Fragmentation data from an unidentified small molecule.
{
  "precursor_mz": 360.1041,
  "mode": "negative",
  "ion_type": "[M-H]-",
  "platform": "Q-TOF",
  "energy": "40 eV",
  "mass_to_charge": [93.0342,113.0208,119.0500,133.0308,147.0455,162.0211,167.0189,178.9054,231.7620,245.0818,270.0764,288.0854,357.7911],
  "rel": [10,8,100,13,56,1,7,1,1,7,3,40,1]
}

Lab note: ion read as [M-H]-, so M = 360.1041 + 1.0073 = 361.1114 Da.
Entry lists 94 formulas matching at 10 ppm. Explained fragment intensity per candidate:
C13H18F2N5O3P -0.4 ppm, 99%
C14H18ClF2N5O2 -0.9 ppm, 99%
C14H20FN3O5S +1.7 ppm, 99%
C10H19N9O2S2 +2.9 ppm, 99%
C19H17F2NO4 -3.3 ppm, 99%
Tie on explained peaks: C19H17F2NO4 vs C10H19N9O2S2. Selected C19H17F2NO4 at -3.3 ppm, RDBE 11.
So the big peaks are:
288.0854 C16H12F2NO2-, loss of C3H4O2
147.0455 C9H7O2-, loss of C10H9F2NO2
119.0500 C8H7O-, loss of C11H9F2NO3
113.0208 C6H3F2-, loss of C13H13NO4
93.0342 C6H5O-, loss of C13H11F2NO3
Annotated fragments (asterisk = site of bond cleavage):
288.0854 *N(Cc1ccc(F)c(F)c1)C(=O)C1Cc2ccccc2O1
147.0455 *C(=O)C1Cc2ccccc2O1
119.0500 *C1Cc2ccccc2O1
113.0208 *c1ccc(F)c(F)c1
Formula C19H17F2NO4 - structure O=C(O)CCN(Cc1ccc(F)c(F)c1)C(=O)C1Cc2ccccc2O1.
